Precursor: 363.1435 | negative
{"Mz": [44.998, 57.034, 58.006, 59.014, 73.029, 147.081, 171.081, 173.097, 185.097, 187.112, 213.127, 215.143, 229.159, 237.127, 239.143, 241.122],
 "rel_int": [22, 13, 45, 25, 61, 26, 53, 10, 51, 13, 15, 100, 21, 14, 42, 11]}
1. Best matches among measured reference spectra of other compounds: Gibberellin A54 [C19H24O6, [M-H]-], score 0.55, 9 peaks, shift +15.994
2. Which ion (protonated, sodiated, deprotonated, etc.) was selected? [M-H]-
3. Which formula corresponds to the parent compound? C19H24O7
4. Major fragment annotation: 239.143 C17H19O-; 215.143 C15H19O-; 185.097 C13H13O-; 171.081 C12H11O-; 147.081 C10H11O-; 73.029 C3H5O2-; 59.014 C2H3O2-; 58.006 C2H2O2-
5. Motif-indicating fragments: 59.014 = acetate or sugar cross-ring ion
6. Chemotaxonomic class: Diterpenoids
7. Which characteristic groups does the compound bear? carboxylic acid; lactone; alcohol
8. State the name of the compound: Gibberellin A79
9. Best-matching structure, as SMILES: C=C1CC23CC1CCC2C12OC(=O)C(C)(C(O)C(O)C1O)C2C3C(=O)O
10. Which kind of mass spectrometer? Orbitrap ID-X
11. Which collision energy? NCE 60%
